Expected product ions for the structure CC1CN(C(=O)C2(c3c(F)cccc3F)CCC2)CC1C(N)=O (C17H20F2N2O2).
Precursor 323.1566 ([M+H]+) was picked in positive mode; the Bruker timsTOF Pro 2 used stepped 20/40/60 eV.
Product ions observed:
127.037: 1000 "C7H5F2+"
167.068: 791 "C10H9F2+"
323.157: 306 "C17H21F2N2O2+"
139.036: 56 "C8H5F2+"
129.103: 42 "C6H13N2O+"
112.077: 33 "C6H10NO+"
147.061: 26
119.030: 20
CCS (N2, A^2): 166.5
